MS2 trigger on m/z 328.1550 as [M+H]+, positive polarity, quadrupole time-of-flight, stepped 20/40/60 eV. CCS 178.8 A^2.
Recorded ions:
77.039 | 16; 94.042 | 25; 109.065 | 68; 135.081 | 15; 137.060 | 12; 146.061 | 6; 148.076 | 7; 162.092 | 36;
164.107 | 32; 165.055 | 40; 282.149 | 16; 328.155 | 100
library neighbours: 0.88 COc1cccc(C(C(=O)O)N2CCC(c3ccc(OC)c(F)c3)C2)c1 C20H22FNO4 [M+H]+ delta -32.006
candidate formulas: C11H23ClFN5O3 (+1.2 ppm), C19H21NO4 (+2.0 ppm), C12H26NO7P (+9.3 ppm); 38 CHNOPSFCl formulas within 10 ppm
formula: C19H21NO4
fragments: 165.055 C9H9O3+; 164.107 C10H14NO+; 162.092 C10H12NO+; 109.065 C7H9O+; 94.042 C6H6O+
diagnostic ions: 77.039 = phenyl
smiles: COc1cccc(C(C(=O)O)N2CCc3c(cccc3OC)C2)c1
